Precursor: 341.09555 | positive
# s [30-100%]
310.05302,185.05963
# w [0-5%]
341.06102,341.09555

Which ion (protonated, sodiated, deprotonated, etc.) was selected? [M+H]+
Determine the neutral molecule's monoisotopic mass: 340.0882
Formula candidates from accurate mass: C18H16N2O3S (+0.3 ppm), C8H12ClF3N10 (-1.3 ppm), C11H22ClN4O2PS (-2.0 ppm), C13H19F3N2OS2 (-2.4 ppm), C13H16F4N2O2S (+4.2 ppm); 51 CHNOPSFCl formulas within 5 ppm
Formula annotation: C18H16N2O3S
Detected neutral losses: CH5N (methylamine) to 310.05302
Structure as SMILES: CNC(=O)c1ccsc1NC(=O)c1cc2ccccc2cc1OC
MS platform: Orbitrap ID-X
Which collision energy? NCE 15
